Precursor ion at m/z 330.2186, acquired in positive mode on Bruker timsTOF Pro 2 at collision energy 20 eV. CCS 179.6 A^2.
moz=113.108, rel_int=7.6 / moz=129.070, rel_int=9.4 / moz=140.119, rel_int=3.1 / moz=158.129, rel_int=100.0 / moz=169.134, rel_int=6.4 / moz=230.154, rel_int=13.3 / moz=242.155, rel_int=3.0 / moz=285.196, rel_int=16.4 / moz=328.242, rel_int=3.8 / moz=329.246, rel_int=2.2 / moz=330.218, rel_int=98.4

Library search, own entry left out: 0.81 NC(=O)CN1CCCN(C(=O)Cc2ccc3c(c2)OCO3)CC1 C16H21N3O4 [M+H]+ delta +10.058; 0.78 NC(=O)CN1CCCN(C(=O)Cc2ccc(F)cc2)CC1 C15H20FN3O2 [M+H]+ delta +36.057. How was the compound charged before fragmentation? [M+H]+. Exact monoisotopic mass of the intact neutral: 329.2103. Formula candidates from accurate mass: C14H30F3N3S (+0.2 ppm), C16H28FN3O3 (-0.4 ppm), C19H27N3O2 (+3.0 ppm); 19 CHNOPSFCl formulas within 10 ppm. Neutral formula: C19H27N3O2. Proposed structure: NC(=O)CN1CCCN(C(=O)CC2CCc3ccccc3C2)CC1.
